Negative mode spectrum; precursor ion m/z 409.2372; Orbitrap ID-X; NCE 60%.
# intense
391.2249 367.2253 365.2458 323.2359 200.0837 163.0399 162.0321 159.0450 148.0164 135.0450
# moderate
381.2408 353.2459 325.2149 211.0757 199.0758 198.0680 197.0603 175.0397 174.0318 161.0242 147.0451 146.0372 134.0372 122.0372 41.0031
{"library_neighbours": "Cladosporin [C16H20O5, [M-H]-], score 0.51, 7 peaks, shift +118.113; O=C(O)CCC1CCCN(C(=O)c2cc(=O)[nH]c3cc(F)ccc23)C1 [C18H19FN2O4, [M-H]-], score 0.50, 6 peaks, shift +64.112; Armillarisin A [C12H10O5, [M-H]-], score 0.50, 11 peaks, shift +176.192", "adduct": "[M-H]-", "formula": "C26H34O4", "fragments": "391.2249 C26H31O3-, 381.2408 C25H33O3-, 365.2458 C25H33O2-", "neutral_losses": "H2O (water) to 391.2249, CO (carbon monoxide) to 381.2408", "rdbe": "10", "smiles": "Oc1cc(O)c2c(c1)CCCCCCCCCC=CCCCc1cc(O)c-2c(O)c1"}
